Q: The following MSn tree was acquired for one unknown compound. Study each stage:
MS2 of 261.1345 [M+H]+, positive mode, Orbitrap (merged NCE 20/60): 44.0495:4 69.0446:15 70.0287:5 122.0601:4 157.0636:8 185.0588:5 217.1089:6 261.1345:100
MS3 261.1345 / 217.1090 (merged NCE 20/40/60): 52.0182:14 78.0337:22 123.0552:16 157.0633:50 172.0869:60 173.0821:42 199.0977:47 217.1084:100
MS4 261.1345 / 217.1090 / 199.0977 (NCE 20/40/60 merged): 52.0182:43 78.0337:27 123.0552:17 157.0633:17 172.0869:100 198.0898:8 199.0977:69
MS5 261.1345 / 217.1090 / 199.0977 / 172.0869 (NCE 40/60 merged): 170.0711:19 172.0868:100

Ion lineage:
C13H17N4O2+, minus C2H4O gives C11H13N4O+, minus H2O gives C11H11N4+, minus CHN gives C10H10N3+
Elemental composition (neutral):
C13H16N4O2
What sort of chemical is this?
Aniline and substituted anilines
SMILES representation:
C(CO)Nc1ccnc(Nc2ccc(OC)cc2)n1
Name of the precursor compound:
Cardiogenol C
